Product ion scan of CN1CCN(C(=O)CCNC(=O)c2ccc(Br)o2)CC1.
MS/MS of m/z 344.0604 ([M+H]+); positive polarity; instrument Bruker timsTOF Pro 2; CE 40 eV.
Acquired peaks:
Major (over 30%) | 101.1077 [C5H13N2+],172.9239 [C5H2BrO2+],201.9506 [C6H5BrNO2+]
Moderate (5 to 30%) | 112.0755 [C6H10NO+],155.1179 [C8H15N2O+],189.9501 [C5H5BrNO2+],243.9606 [C8H7BrNO3+],245.9597
Minor (up to 5%) | 99.0920 [C5H11N2+],164.0354 [C8H6NO3+]
